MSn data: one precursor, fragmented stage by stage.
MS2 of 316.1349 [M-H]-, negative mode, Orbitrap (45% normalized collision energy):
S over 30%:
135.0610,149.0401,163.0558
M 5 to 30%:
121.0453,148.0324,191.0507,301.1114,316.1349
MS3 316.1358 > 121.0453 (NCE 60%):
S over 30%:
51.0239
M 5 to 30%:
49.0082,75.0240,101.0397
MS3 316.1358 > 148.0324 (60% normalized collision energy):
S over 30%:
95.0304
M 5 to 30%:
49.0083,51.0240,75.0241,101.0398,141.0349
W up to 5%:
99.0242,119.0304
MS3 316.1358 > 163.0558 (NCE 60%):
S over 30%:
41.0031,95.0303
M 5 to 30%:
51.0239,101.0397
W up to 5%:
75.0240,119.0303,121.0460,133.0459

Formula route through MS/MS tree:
C18H19FNO3- -(C10H13NO3)-> C8H6F-
Identify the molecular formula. C18H20FNO3
Give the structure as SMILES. CC(=O)C1=C(O)C(=O)N(C2CCCCC2)C1c1ccc(F)cc1
